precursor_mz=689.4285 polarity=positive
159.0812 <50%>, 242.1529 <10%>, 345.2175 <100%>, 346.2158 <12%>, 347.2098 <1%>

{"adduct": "[2M+H]+", "formula": "C20H28N2O3", "smiles": "c1cc(C(=O)N2CCC(N(C)C(=O)OCC)CC2)ccc1C1CCC1", "instrument": "Bruker timsTOF Pro 2", "collision_energy": "40 eV", "ccs": "271.5"}
